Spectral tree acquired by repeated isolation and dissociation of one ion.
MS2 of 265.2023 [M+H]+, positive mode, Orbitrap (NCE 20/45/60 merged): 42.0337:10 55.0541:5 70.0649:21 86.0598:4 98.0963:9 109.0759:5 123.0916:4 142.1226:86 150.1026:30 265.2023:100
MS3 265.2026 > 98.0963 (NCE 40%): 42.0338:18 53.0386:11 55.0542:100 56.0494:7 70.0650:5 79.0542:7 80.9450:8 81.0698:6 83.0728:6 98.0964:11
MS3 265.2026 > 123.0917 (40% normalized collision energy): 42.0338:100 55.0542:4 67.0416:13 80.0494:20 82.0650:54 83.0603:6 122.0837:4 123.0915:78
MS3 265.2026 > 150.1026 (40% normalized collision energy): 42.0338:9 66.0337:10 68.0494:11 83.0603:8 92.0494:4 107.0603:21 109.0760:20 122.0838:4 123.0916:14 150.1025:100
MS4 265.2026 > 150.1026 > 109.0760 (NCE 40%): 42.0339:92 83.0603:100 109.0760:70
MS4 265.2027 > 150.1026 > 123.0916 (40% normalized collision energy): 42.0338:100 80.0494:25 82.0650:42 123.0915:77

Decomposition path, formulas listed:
C14H25N4O+ -(C8H13N3O)-> C6H12N+
C14H25N4O+ -(C7H14N2O)-> C7H11N2+
C14H25N4O+ -(C6H13NO)-> C8H12N3+ -(C2H3N)-> C6H9N2+
C14H25N4O+ -(C6H13NO)-> C8H12N3+ -(CHN)-> C7H11N2+
- Determine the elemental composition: C14H24N4O
- Exam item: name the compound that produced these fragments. N-[2-(2,2-dimethylmorpholin-4-yl)ethyl]-2,6-dimethylpyrimidin-4-amine
- SMILES: Cc1cc(NCCN2CCOC(C)(C)C2)nc(C)n1
